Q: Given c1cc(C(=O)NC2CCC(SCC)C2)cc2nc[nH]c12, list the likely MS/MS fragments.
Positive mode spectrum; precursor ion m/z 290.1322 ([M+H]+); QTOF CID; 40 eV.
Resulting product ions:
• 228.114: 8 (C13H14N3O+)
• 188.083: 4 (C10H10N3O+)
• 162.067: 8 (C8H8N3O+)
• 145.040: 100 (C8H5N2O+)
• 119.060: 12 (C7H7N2+)
• 118.052: 17 (C7H6N2+)
• 117.045: 34 (C7H5N2+)
• 90.034: 2 (C6H4N+)
Collision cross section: 179.0
